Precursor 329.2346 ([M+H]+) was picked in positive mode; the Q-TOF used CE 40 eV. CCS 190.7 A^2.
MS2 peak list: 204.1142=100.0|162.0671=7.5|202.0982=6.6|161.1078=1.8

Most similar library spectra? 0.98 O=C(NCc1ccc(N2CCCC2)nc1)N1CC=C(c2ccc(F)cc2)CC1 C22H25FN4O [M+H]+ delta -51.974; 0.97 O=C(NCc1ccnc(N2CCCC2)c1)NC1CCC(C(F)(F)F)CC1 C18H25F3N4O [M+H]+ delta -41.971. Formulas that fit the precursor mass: C16H29FN4O2 (-0.4 ppm), C19H28N4O (+3.1 ppm), C19H36S2 (+4.5 ppm); 13 CHNOPSFCl formulas within 10 ppm. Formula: C19H28N4O. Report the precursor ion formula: C19H29N4O+. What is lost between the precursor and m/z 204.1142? C8H15N. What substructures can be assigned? urea; pyridine; pyrrolidine. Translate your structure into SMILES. O=C(NCc1ccc(N2CCCC2)nc1)N(C1CCCC1)C1CC1.
